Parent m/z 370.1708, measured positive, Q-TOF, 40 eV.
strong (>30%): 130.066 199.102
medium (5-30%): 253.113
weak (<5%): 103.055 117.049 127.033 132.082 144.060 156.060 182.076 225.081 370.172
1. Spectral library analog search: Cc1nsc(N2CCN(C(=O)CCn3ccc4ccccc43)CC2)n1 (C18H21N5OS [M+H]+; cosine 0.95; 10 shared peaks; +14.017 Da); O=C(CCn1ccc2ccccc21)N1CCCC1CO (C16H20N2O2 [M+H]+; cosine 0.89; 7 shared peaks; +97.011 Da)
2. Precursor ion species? [M+H]+
3. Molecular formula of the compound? C19H23N5OS
4. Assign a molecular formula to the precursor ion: C19H24N5OS+
5. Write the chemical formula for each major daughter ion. 253.113 C11H17N4OS+; 199.102 C8H15N4S+; 156.060 C6H10N3S+; 130.066 C9H8N+
6. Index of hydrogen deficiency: 11
7. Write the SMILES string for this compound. CCc1nsc(N2CCN(C(=O)CCn3ccc4ccccc43)CC2)n1
